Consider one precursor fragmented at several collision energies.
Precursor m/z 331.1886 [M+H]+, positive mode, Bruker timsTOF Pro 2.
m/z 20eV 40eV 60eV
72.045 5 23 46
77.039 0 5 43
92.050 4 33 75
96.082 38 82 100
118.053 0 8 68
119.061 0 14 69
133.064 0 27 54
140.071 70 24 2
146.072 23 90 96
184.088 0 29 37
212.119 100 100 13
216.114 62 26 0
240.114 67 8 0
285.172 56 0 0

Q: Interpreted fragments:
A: 140.071 C7H10NO2+, 119.061 C7H7N2+, 118.053 C7H6N2+, 96.082 C6H10N+, 92.050 C6H6N+, 77.039 C6H5+, 72.045 C3H6NO+
Q: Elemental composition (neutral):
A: C16H22N6O2
Q: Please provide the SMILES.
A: CN(C)C(=O)CC1(O)CCCN(c2nnnn2-c2ccccc2)C1
Q: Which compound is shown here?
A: 2-[3-hydroxy-1-(1-phenyl-1H-1,2,3,4-tetrazol-5-yl)piperidin-3-yl]-N,N-dimethylacetamide
